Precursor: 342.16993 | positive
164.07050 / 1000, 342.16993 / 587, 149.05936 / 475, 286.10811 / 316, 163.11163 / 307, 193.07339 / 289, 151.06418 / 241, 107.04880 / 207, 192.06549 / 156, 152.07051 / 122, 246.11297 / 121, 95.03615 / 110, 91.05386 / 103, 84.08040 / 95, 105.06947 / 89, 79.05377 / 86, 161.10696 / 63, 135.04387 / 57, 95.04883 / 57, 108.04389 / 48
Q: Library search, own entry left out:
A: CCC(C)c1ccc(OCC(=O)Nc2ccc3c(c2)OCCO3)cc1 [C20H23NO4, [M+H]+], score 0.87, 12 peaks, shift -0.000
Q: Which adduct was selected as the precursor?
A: [M+H]+
Q: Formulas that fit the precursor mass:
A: C20H23NO4 (-0.2 ppm), C15H24ClN5O2 (+2.3 ppm), C10H25Cl2N9 (+4.9 ppm); 22 CHNOPSFCl formulas within 5 ppm
Q: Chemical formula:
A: C20H23NO4
Q: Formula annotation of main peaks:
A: 193.07339 C10H11NO3+, 192.06549 C10H10NO3+, 164.07050 C9H10NO2+, 149.05936 C9H9O2+, 107.04880 C7H7O+
Q: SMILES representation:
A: N(CCC(O)c1ccc2c(c1)OCO2)C(=O)C(CC)c1ccccc1
Q: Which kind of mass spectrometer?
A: Orbitrap ID-X
Q: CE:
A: merged NCE 20/30/60
